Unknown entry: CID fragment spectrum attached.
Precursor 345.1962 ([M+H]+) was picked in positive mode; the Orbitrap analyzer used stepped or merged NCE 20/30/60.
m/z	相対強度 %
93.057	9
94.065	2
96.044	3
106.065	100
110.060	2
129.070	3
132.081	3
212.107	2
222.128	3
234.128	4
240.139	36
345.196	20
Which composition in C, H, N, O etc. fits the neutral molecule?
C23H24N2O
Canonical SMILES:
CC(CCc1ccccn1)(CCc1ccccn1)C(=O)c1ccccc1
